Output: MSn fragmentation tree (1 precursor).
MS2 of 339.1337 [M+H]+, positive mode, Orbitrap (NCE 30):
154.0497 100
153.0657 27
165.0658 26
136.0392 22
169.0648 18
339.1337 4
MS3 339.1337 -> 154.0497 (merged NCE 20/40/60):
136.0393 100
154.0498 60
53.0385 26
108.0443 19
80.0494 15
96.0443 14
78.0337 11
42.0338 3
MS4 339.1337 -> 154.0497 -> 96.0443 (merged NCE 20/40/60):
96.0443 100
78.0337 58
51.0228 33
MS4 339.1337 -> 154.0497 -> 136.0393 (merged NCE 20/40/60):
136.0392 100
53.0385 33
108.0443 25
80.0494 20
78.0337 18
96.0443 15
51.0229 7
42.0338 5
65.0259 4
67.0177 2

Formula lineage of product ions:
C19H19N2O4+ -(C12H11NO)-> C7H8NO3+ -(C2H2O2)-> C5H6NO+
C19H19N2O4+ -(C12H11NO)-> C7H8NO3+ -(H2O)-> C7H6NO2+
1. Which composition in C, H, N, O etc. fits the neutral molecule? C19H18N2O4
2. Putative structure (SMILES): Cn1cccc(C(=O)N2CCC3(CC2)OC(=O)c2ccccc23)c1=O
